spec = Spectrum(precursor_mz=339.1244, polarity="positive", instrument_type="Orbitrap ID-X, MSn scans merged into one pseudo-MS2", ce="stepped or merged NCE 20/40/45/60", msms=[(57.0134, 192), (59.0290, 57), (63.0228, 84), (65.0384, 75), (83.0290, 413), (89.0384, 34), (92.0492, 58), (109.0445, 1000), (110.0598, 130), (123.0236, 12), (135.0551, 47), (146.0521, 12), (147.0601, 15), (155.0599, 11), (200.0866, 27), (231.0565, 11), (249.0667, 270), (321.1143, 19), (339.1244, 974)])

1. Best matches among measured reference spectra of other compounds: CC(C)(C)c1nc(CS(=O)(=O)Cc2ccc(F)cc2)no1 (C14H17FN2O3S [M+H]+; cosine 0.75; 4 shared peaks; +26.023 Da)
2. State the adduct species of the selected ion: [M+H]+
3. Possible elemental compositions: C8H21F2N4O6P (+1.3 ppm), C18H15FN4O2 (-2.3 ppm), C9H17F2N8O2P (-2.6 ppm), C12H20ClF5N2O (-3.9 ppm); 37 CHNOPSFCl formulas within 5 ppm
4. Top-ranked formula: C18H15FN4O2
5. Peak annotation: 135.0551 C7H7N2O+; 109.0445 C7H6F+; 92.0492 C6H6N+; 89.0384 C7H5+; 63.0228 C5H3+
6. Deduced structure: Cc1cccc(NC(=O)c2ccc(=O)n(Cc3cccc(F)c3)n2)n1
